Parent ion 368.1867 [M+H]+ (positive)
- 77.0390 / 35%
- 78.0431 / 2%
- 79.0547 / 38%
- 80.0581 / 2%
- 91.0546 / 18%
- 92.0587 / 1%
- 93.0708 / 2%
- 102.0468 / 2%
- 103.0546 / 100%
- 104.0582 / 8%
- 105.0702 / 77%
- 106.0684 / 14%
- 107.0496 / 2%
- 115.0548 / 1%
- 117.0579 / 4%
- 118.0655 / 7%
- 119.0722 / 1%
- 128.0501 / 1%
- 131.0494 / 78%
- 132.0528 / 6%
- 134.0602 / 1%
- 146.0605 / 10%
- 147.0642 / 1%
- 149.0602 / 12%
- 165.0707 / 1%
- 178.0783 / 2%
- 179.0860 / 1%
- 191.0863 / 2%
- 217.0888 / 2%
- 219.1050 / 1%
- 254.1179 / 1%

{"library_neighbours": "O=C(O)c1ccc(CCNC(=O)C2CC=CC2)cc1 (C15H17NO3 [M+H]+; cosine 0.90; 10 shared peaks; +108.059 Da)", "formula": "C22H25NO4", "fragments": "149.0602 C9H9O2+; 146.0605 C9H8NO+; 131.0494 C9H7O+; 105.0702 C8H9+; 103.0546 C8H7+; 91.0546 C7H7+; 79.0547 C6H7+; 77.0390 C6H5+", "diagnostic_ions": "91.0546 = benzyl/tropylium; 77.0390 = phenyl", "name": "3-{2-[2-(cyclopentyloxy)-2-phenylacetamido]ethyl}benzoic acid", "smiles": "O=C(O)c1cccc(CCNC(=O)C(OC2CCCC2)c2ccccc2)c1", "instrument": "Bruker timsTOF Pro 2", "collision_energy": "60 eV", "ccs": "186.4"}
